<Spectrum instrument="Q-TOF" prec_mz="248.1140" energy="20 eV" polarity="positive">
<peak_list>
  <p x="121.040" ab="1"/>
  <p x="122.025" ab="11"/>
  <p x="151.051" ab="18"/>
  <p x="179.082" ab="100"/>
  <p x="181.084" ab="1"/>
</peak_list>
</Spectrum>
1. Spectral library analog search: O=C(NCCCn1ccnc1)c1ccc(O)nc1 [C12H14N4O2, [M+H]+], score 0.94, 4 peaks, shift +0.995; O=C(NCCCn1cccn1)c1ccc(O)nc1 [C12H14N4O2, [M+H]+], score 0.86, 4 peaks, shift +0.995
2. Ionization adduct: [M+H]+
3. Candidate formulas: C11H13N5O2 (-0.8 ppm), C11H21NOS2 (+1.1 ppm), C6H14ClN9 (+2.6 ppm), C9H18N3O3P (-7.5 ppm), C10H18ClN3O2 (-8.2 ppm); 11 CHNOPSFCl formulas within 10 ppm
4. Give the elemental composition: C11H13N5O2
5. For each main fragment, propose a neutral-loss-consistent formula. 179.082 C9H11N2O2+, 151.051 C7H7N2O2+, 122.025 C6H4NO2+
6. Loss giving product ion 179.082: C2H3N3
7. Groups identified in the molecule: amide, pyridine
8. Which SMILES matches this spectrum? O=C(NCCCn1cncn1)c1cccnc1O
